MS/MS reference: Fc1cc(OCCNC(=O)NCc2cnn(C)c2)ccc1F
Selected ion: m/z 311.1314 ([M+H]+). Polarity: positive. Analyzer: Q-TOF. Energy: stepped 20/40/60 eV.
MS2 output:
83.0607	45
95.0608	100
110.0716	4
138.0669	37
174.0732	9
311.1326	58
